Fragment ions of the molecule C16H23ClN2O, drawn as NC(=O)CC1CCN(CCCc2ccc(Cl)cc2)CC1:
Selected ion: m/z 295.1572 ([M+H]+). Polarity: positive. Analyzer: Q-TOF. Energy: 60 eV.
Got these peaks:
High [>30%]: m/z 125.0156 [C7H6Cl+]
Mid [5-30%]: m/z 82.0655 [C5H8N+] 86.0604 [C4H8NO+] 89.0390 [C7H5+] 96.0811 [C6H10N+] 98.9996 155.0265
Low [<5%]: m/z 77.0387 [C6H5+] 79.0546 [C6H7+] 80.0497 [C5H6N+] 84.0812 [C5H10N+] 98.0966 [C6H12N+] 105.0339 [C7H5O+]
Collision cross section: 165.0
